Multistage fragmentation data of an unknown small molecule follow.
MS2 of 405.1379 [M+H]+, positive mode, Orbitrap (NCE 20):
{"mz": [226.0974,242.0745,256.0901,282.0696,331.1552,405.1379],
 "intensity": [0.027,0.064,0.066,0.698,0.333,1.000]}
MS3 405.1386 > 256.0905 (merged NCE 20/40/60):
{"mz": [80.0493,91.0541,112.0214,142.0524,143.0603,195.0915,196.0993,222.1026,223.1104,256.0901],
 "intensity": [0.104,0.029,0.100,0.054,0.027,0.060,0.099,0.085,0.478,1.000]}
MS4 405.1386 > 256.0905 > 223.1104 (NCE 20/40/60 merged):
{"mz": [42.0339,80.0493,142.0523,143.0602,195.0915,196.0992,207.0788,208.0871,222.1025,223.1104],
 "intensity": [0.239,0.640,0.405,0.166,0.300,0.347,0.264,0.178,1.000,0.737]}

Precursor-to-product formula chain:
C22H21N4O2S+ -(C8H7NO2)-> C14H14N3S+ -(HS)-> C14H13N3+
1. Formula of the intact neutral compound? C22H20N4O2S
2. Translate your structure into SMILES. COc1ccc(NC(=O)CSc2cc(C)nc3c(-c4ccccc4)cnn23)cc1
